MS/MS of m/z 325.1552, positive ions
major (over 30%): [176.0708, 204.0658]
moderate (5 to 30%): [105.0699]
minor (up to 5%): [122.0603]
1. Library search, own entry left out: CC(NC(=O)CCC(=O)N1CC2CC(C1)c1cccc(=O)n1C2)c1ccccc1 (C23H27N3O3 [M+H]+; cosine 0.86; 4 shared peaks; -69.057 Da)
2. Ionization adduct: [M+H]+
3. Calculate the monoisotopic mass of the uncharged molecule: 324.1474
4. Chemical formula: C19H20N2O3
5. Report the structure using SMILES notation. CC(NC(=O)CN1C(=O)CCOc2ccccc21)c1ccccc1
6. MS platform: Orbitrap ID-X
7. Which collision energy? 20% (normalized)
